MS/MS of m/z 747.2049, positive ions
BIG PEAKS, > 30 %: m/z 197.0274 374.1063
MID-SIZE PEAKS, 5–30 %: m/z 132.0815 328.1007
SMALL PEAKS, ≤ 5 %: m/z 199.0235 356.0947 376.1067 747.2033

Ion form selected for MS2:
[2M+H]+
What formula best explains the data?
C19H19NO5S
Major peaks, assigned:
374.1063 C19H20NO5S+; 328.1007 C18H18NO3S+; 197.0274 C9H9O3S+
Annotated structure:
Cc1ccc(S(C)(=O)=O)cc1C(=O)N1Cc2ccccc2CC1C(=O)O
Which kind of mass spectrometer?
Bruker timsTOF Pro 2
Energy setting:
stepped 20/40/60 eV
CCS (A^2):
258.3
